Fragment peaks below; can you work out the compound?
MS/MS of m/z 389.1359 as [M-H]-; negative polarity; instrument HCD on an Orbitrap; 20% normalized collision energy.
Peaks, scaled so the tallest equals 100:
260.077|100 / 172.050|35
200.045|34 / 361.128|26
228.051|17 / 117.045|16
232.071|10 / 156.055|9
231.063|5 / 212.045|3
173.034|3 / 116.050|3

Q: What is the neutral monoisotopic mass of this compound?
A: 390.1440
Q: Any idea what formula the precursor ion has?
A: C20H17N6O3-
Q: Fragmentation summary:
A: 260.077 C11H10N5O3-, 228.051 C10H6N5O2-
Q: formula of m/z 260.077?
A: C11H10N5O3-
Q: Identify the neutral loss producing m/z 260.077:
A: C9H7N
Q: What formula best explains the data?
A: C20H18N6O3
Q: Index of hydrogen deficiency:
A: 15
Q: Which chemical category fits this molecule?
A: Benzenoids > Benzene and substituted derivatives
Q: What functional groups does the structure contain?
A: ester; amide; methoxy; benzene ring; indole
Q: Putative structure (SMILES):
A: COC(=O)C(Cc1c[nH]c2ccccc12)NC(=O)c1ccc(-n2cnnn2)cc1
